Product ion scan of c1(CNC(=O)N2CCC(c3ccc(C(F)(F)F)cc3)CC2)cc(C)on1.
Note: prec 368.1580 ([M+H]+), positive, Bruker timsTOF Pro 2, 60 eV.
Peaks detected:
[159.042:100] = C8H6F3+; [165.052:56] = C10H7F2+; [185.058:38] = C10H8F3+; [129.070:16] = C10H9+; [173.062:16]; [109.045:14] = C7H6F+; [116.063:9]; [145.045:8]; [133.045:7]; [153.051:7] = C9H7F2+; [178.060:7]; [144.094:7]; [164.044:6]; [193.083:5]; [191.068:5]; [198.066:5]
